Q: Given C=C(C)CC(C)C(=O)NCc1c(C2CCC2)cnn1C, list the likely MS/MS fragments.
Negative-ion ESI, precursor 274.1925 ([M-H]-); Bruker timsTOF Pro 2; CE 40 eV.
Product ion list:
Peak m/z|abundance [%]|annotation
80.0508|100|C5H6N-
107.0600|14|C6H7N2-
108.0823|86|C7H10N-
109.0664|8|C7H9O-
135.0905|5|
138.0926|7|C8H12NO-
CCS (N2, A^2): 171.4
